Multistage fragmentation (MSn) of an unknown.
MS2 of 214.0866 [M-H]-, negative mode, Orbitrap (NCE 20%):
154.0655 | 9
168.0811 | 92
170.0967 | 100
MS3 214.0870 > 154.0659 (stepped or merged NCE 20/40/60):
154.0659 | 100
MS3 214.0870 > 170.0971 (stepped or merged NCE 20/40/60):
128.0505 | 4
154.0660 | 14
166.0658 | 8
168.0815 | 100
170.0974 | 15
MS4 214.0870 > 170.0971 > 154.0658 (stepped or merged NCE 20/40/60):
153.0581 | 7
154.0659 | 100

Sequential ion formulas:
C13H12NO2- -(C2H4O2)-> C11H8N-
C13H12NO2- -(CO2)-> C12H12N- -(CH4)-> C11H8N-
- Candidate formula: C13H13NO2
- Compound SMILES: CC1(C)CC1(C(=O)O)c1cccc(C#N)c1
